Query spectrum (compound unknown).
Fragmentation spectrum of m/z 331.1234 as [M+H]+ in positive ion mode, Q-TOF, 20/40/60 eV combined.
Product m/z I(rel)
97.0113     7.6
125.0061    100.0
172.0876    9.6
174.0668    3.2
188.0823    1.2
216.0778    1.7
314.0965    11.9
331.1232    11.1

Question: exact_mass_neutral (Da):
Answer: 330.1150
Question: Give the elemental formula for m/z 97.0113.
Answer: C5H5S+
Question: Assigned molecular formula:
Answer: C16H18N4O2S
Question: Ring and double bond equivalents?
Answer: 10
Question: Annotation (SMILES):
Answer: Cc1ccsc1C(=O)N1CCN(c2ncccc2C(N)=O)CC1
